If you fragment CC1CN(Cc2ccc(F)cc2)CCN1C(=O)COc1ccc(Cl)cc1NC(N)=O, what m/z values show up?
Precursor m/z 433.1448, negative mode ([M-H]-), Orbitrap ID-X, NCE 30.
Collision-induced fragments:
tall [over 30%]:
41.9981 [CNO-]	140.9981	154.0060	182.0007	270.0521
